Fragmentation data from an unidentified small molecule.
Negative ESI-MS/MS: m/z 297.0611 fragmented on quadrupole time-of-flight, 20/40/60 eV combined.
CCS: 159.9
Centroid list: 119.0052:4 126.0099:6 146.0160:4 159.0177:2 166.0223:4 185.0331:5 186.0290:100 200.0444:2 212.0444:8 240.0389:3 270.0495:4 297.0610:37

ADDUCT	[M-H]-
FORMULA	C12H9F3N4O2
SMILES	CN1C(=O)CC(Nc2ccc(C(F)(F)F)c(C#N)n2)C1=O
